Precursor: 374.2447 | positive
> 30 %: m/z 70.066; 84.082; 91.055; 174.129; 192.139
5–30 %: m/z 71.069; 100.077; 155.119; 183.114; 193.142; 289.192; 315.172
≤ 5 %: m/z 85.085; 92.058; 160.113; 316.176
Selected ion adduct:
[M+H]+
Which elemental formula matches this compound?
C21H31N3O3
MS2 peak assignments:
192.139 C12H18NO+, 91.055 C7H7+, 70.066 C4H8N+
Annotation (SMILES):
CC(C)NC(=O)N1CCCC1C(=O)N1CCC(OCc2ccccc2)CC1
What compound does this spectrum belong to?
(2S)-2-[4-(benzyloxy)piperidine-1-carbonyl]-N-(propan-2-yl)pyrrolidine-1-carboxamide
Instrument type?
Bruker timsTOF Pro 2
Energy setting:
40 eV
CCS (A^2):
196.7
